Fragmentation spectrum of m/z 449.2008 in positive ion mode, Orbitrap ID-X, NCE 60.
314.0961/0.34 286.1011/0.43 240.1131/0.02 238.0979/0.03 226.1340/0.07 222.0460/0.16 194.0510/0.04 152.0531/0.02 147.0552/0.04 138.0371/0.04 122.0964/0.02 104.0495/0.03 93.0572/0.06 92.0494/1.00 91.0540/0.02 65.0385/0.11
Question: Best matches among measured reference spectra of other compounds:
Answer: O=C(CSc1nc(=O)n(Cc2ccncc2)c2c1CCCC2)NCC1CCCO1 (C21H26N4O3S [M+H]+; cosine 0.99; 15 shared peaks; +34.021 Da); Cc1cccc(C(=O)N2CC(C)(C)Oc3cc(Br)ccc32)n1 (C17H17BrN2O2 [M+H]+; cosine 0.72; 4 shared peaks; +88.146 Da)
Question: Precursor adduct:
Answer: [M+H]+
Question: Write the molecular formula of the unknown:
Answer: C25H28N4O2S
Question: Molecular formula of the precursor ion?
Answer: C25H29N4O2S+
Question: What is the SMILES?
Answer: Cc1cc(C)c(NC(=O)CSc2nc(=O)n(Cc3ccncc3)c3c2CCCC3)c(C)c1
